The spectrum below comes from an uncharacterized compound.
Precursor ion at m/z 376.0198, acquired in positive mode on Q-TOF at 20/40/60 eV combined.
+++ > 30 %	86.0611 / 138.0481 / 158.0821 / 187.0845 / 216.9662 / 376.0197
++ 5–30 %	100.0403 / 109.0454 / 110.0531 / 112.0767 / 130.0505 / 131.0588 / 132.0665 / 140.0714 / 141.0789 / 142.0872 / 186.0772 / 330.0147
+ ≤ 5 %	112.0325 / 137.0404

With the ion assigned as [M+H]+, the free molecule has mass 376.0198 - 1.0073 = 375.0125.
Allowing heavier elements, C14H15BrFNO5 fits at +2.0 ppm (RDBE 7).
Reading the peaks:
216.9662 C8H7BrFO+, loss of C6H9NO4
187.0845 C8H13NO4+, loss of C6H3BrFO
158.0821 C7H12NO3+, loss of C7H4BrFO2
138.0481 C8H7FO+, loss of C6H9BrNO4
86.0611 C4H8NO+, loss of C10H8BrFO4
Matched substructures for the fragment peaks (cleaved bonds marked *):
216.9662 *C(C)Oc1ccc(F)cc1Br
187.0845 *C(C)C(=O)N1CCOC(C(=O)O)C1
158.0821 *OC(C)C(=O)N1CCOC(*)C1
138.0481 *c1cc(F)ccc1OC(*)C
The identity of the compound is CC(Oc1ccc(F)cc1Br)C(=O)N1CCOC(C(=O)O)C1, formula C14H15BrFNO5.
